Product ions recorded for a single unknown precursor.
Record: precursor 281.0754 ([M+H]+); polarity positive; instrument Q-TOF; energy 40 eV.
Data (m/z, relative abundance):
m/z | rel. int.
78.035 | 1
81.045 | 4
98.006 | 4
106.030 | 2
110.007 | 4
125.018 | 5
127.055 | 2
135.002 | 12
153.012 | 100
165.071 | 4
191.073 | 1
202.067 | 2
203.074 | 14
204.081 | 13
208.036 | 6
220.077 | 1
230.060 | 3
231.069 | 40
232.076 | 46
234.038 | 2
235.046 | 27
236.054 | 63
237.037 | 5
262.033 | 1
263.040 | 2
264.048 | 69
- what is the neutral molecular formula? C16H12N2OS
- Can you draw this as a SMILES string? NC(=O)c1cccnc1Sc1ccc2ccccc2c1
